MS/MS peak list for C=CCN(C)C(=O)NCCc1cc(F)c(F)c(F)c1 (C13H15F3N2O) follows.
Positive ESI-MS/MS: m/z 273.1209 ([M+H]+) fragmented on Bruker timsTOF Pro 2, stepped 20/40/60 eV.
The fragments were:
[
m/z 70.066 I 6 C4H8N+
m/z 72.081 I 79 C4H10N+
m/z 98.061 I 50 C5H8NO+
m/z 99.023 I 13
m/z 109.046 I 8
m/z 113.021 I 2
m/z 119.030 I 24
m/z 133.027 I 5 C6H4F3+
m/z 139.036 I 11
m/z 147.036 I 4
m/z 159.042 I 26 C8H6F3+
m/z 273.121 I 100 C13H16F3N2O+
]
Ion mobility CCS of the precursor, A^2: 155.4
